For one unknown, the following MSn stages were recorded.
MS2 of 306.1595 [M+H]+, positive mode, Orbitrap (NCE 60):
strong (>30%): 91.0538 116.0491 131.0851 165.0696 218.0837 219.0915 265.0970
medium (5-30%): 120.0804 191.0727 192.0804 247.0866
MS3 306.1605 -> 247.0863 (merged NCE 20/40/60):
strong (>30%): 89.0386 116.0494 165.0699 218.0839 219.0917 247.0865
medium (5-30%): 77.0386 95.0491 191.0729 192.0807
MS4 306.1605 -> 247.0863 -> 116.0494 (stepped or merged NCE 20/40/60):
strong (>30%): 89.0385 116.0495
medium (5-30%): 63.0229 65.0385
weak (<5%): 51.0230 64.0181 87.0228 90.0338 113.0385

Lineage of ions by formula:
C19H20N3O+ -(C3H9N)-> C16H11N2O+
1. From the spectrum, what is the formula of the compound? C19H19N3O
2. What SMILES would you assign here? CCN(C)C(=O)c1cc(-c2ccccc2)n(-c2ccccc2)n1
